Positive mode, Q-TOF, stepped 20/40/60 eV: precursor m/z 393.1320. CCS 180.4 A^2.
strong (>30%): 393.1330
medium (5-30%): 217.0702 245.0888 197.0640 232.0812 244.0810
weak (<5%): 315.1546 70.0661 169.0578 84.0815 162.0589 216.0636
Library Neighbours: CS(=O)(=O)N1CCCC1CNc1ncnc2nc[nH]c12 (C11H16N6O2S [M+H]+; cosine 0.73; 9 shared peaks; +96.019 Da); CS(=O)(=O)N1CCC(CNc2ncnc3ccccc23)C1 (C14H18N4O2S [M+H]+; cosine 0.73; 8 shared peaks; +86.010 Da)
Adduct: [M+H]+
Formula: C14H19F3N6O2S
Diagnostic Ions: 70.0661 = pyrrolinium (proline/pyrrolidine immonium)
Rdbe: 7
Smiles: Cc1c(NCC2CCCN2S(C)(=O)=O)nn2c(C(F)(F)F)nnc2c1C
